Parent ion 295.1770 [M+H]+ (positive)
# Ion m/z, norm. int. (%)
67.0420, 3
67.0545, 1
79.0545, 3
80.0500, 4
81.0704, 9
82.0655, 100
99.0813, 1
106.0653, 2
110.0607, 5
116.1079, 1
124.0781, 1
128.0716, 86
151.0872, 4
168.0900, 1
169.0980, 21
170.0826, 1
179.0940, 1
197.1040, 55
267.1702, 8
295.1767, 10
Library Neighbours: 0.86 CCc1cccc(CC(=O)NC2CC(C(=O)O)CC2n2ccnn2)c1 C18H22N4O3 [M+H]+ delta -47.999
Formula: C14H22N4O3
Fragments: 197.1040 C8H13N4O2+; 128.0716 C6H10NO2+; 82.0655 C5H8N+
Smiles: CC(C)CCC(=O)NC1CC(C(=O)O)CC1n1ccnn1
Name: (3R,4S)-3-(4-methylpentanamido)-4-(1H-1,2,3-triazol-1-yl)cyclopentane-1-carboxylic acid
Instrument: Bruker timsTOF Pro 2
Collision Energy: stepped 20/40/60 eV
Ccs: 171.6
